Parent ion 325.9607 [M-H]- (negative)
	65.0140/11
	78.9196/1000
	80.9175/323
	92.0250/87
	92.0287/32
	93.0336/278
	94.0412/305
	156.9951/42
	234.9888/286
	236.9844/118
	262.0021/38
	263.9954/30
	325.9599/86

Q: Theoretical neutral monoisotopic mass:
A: 326.9677
Q: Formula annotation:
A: C11H10BrN3O2S
Q: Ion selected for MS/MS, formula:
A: C11H9BrN3O2S-
Q: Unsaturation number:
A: 8
Q: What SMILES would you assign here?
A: Cc1c(Br)cccc1S(=O)(=O)Nc1cnccn1
Q: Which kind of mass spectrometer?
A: Bruker timsTOF Pro 2
Q: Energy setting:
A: 40 eV
Q: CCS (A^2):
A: 158.2
